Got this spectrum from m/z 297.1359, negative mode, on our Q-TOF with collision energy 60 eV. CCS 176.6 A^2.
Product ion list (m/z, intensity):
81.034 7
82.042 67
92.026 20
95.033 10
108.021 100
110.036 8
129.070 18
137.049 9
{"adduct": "[M-H]-", "formula": "C16H18N4O2", "smiles": "Cc1cccc(C2(C(=O)NCC(=O)Nc3cn[nH]c3)CC2)c1", "name": "2-{[1-(3-methylphenyl)cyclopropyl]formamido}-N-(1H-pyrazol-4-yl)acetamide"}
